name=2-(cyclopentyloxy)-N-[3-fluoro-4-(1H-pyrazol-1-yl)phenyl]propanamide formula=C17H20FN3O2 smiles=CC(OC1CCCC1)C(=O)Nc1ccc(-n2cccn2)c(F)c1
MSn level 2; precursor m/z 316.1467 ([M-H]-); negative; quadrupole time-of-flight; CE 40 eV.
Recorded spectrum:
81.035 (int. 2); 83.051 (int. 8); 155.049 (int. 6); 156.057 (int. 2); 175.054 (int. 2); 176.063 (int. 100); 177.046 (int. 3); 182.035 (int. 2); 230.074 (int. 36); 316.146 (int. 2)
CCS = 182.4
